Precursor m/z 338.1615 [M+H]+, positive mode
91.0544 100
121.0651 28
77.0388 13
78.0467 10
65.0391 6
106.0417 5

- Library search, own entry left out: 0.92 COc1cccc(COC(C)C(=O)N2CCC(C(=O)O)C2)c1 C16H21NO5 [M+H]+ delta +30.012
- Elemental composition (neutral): C18H19N5O2
- Inferred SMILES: COc1cccc(CNC(=O)Nc2ncn(Cc3ccccc3)n2)c1
- Which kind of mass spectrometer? Bruker timsTOF Pro 2
- Energy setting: 60 eV
- Collision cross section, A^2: 187.7
